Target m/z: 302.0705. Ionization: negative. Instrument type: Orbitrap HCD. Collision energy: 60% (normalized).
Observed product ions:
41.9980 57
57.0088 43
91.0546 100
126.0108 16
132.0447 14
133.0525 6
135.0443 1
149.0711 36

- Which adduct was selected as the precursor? [M-H]-
- What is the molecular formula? C15H14ClN3O2
- Give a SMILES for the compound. O=C(Cc1ccccc1)NNC(=O)Nc1cccc(Cl)c1
- Identified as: N-(3-chlorophenyl)-2-(phenylacetyl)hydrazinecarboxamide
